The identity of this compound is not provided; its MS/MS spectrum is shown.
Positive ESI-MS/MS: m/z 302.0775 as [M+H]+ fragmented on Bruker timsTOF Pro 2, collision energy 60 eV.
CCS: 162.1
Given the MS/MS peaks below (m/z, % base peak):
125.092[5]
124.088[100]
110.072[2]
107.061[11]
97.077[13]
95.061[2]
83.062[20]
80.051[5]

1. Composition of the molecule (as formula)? C12H13F2N3O2S
2. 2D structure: Cc1nn(C)c(NS(=O)(=O)c2cc(F)cc(F)c2)c1C
